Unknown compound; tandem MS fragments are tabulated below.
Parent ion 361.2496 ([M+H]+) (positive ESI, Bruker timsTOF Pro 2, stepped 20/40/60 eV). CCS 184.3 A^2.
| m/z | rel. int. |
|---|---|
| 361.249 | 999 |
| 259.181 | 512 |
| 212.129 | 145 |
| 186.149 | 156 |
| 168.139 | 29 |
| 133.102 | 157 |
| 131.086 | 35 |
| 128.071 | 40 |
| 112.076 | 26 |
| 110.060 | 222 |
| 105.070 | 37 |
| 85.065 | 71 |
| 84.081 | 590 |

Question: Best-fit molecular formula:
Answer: C21H32N2O3
Question: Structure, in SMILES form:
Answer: Cc1cccc(C)c1CCNC(=O)N1CCC(OCC2CCCO2)CC1
